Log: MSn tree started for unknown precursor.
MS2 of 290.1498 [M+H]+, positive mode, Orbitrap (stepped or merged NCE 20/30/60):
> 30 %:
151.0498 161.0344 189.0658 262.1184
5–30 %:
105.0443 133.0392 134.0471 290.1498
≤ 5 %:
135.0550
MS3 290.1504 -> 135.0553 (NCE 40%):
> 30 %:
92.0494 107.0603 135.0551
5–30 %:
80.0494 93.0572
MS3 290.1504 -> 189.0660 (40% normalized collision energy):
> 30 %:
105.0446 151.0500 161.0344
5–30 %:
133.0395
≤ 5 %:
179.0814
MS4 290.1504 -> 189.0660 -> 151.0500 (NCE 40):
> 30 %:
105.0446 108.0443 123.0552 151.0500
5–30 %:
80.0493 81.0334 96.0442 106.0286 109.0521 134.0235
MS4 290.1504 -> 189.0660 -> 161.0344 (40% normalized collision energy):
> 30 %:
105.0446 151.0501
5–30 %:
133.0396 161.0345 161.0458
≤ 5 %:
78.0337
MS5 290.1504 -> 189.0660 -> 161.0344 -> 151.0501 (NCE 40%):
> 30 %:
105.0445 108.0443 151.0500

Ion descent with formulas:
C15H20N3O3+ -(C8H13NO2)-> C7H7N2O+
C15H20N3O3+ -(C5H11NO)-> C10H9N2O2+ -(C3H2)-> C7H7N2O2+
C15H20N3O3+ -(C5H11NO)-> C10H9N2O2+ -(C2H4)-> C8H5N2O2+
{"formula": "C15H19N3O3", "smiles": "CCOc1nc2ccc(C(=O)NCC3CCCO3)cc2[nH]1"}
